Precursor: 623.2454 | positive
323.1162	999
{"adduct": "[2M+Na]+", "formula": "C17H17FN2O2", "instrument": "Bruker timsTOF Pro 2", "collision_energy": "stepped 20/40/60 eV", "ccs": "249.3"}
